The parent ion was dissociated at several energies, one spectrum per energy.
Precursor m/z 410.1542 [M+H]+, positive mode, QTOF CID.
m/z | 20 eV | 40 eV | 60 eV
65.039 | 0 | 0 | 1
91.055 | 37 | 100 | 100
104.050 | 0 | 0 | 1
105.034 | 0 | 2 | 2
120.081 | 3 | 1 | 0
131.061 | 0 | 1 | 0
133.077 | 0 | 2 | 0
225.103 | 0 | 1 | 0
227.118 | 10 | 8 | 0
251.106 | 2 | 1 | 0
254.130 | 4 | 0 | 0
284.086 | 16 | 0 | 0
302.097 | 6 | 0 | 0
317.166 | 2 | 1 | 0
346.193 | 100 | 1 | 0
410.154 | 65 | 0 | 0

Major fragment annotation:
284.086 C15H14N3OS+, 91.055 C7H7+
State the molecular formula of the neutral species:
C22H23N3O3S
Connectivity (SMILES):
c1ccccc1CS(=O)(=O)N1CCC2(CC1)CC2c1nnc(-c2ccccc2)o1
